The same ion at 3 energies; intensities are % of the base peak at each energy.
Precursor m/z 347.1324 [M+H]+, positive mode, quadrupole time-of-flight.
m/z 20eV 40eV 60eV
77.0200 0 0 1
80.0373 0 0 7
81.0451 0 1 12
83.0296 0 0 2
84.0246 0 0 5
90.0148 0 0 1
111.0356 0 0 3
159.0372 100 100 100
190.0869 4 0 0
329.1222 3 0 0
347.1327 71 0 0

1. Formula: C17H16F2N4O2
2. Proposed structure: c1ccc(-c2noc(-c3cc(C(F)F)n(C)n3)n2)c2c1CC(C)(C)O2
